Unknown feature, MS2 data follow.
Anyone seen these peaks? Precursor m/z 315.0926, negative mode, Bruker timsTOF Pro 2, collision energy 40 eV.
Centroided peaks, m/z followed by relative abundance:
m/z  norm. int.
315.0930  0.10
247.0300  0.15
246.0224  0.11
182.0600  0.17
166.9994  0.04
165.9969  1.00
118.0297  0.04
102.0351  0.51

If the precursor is [M-H]-, then M = 315.0926 + 1.0073 = 316.0999 Da.
Even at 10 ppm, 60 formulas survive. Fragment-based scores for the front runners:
C15H16N4O2S +1.5 ppm, 100%
C12H15ClF2N6 -5.1 ppm, 95%
C11H16N4O7 -6.4 ppm, 92%
Assigned: C15H16N4O2S; ppm error +1.5; rings + double bonds 10.
Fragment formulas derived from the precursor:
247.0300 C10H7N4O2S-, loss of C5H8
246.0224 C10H6N4O2S-, loss of C5H9
165.9969 C7H4NO2S-, loss of C8H11N3
102.0351 C7H4N-, loss of C8H11N3O2S
Bond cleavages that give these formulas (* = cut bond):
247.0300 *N(c1cn[nH]c1)S(=O)(=O)c1cccc(C#N)c1
246.0224 *N(c1cn[nH]c1)S(=O)(=O)c1cccc(C#N)c1
165.9969 *S(=O)(=O)c1cccc(C#N)c1
102.0351 *c1cccc(C#N)c1
Hence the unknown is c1(S(=O)(=O)N(c2cn[nH]c2)C2CCCC2)cccc(C#N)c1, corresponding to C15H16N4O2S.
Be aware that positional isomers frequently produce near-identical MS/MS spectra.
